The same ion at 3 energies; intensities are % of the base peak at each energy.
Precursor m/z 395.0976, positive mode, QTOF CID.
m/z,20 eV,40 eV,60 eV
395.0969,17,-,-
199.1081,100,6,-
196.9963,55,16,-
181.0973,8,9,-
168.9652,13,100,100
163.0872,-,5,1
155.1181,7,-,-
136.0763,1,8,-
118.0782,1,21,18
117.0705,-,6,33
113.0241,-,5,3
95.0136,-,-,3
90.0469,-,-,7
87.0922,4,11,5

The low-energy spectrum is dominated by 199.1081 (C9H15N2O3+), the high-energy spectrum by 168.9652 (C7H6Br+).
1. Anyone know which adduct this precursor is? [M+H]+
2. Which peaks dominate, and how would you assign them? 199.1081 C9H15N2O3+, 196.9963 C9H10Br+, 168.9652 C7H6Br+, 118.0782 C9H10+, 117.0705 C9H9+, 87.0922 C4H11N2+
3. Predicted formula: C18H23BrN2O3
4. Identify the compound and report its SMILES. CCC(c1ccc(Br)cc1)N1CCN(C(=O)C2(C(=O)O)CC2)CC1
